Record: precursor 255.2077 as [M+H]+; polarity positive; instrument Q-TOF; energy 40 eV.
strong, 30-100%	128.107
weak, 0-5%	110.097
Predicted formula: C14H26N2O2. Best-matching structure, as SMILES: CC(C(=O)NC1CCCCC1)N1CCC(CO)C1.
